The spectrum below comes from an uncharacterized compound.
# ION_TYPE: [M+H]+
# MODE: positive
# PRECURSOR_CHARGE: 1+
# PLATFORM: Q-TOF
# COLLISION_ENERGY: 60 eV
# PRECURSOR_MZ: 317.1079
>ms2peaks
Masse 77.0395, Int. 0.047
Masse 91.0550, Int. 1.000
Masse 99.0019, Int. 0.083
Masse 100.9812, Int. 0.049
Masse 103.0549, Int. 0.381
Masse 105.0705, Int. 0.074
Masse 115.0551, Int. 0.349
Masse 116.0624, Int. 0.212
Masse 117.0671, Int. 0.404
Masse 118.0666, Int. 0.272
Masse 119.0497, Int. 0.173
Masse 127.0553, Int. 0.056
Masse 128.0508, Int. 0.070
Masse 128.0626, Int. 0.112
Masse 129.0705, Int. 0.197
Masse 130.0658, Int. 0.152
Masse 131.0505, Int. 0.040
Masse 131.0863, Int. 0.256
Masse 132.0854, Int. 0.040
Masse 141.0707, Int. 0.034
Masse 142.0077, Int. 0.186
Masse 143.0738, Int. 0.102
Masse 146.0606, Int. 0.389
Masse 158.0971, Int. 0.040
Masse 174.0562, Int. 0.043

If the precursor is [M+H]+, then M = 317.1079 - 1.0073 = 316.1006 Da.
10 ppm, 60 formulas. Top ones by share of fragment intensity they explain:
C12H17FN4O3S +0.3 ppm, 100%
C13H21N2O3PS -1.3 ppm, 100%
C15H16N4O2S +3.9 ppm, 100%
Equal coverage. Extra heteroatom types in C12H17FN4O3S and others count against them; C15H16N4O2S stands (+3.9 ppm, RDBE 10).
Fragment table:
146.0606 C9H8NO+, loss of C6H9N3OS
142.0077 C4H4N3OS+, loss of C11H13NO
131.0863 C10H11+, loss of C5H6N4O2S
129.0705 C10H9+, loss of C5H8N4O2S
118.0666 C8H8N+, loss of C7H9N3O2S
116.0624 C9H8+, loss of C6H9N4O2S
115.0551 C9H7+, loss of C6H10N4O2S
103.0549 C8H7+, loss of C7H10N4O2S
91.0550 C7H7+, loss of C8H10N4O2S; benzyl/tropylium
The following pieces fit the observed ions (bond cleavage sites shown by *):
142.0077 *C(=O)Nc1nnc(C)s1
91.0550 *Cc1ccccc1*
Pretty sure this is N-(5-methyl-1,3,4-thiadiazol-2-yl)-3H-spiro[2-benzofuran-1,3'-pyrrolidine]-1'-carboxamide, C15H16N4O2S, SMILES Cc1nnc(NC(=O)N2CCC3(C2)OCc2ccccc23)s1.
